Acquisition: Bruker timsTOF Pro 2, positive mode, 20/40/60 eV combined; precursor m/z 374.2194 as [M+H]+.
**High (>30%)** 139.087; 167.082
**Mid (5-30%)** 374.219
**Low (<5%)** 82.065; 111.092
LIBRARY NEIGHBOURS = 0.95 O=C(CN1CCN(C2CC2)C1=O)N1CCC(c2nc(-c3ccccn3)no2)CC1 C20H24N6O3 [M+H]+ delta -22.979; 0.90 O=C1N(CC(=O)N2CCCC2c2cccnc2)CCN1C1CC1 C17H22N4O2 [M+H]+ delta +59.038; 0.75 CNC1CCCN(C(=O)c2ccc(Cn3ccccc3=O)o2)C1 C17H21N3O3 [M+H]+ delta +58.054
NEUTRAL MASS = 373.2114
CANDIDATE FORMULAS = C10H29FN9O3P (+1.7 ppm), C19H27N5O3 (+2.0 ppm), C13H28N9O2P (+4.7 ppm), C19H30ClF2N3 (+6.7 ppm); 43 CHNOPSFCl formulas within 10 ppm
FORMULA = C19H27N5O3
FRAGMENTS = 167.082 C8H11N2O2+; 139.087 C7H11N2O+
SMILES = O=C(CN1CCN(C2CC2)C1=O)N1CCC(c2nc(C3CCC3)no2)CC1
